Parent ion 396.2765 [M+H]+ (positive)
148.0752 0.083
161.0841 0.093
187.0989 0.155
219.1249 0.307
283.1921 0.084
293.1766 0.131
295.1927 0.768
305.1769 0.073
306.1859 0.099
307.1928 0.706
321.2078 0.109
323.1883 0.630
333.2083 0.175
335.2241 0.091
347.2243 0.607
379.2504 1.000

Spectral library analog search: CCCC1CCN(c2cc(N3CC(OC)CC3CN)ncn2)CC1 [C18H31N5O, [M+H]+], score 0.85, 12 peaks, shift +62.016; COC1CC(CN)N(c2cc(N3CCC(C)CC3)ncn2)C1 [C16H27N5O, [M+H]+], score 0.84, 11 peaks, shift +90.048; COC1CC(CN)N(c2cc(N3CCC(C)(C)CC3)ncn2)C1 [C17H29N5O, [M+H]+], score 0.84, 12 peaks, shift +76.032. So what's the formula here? C23H33N5O. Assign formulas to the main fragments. 379.2504 C23H31N4O+, 307.1928 C19H23N4+, 295.1927 C18H23N4+. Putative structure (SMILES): CCc1ccc(C2CCN(c3cc(N4CC(OC)CC4CN)ncn3)CC2)cc1. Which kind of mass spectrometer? Bruker timsTOF Pro 2. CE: 60 eV. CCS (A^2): 212.2.
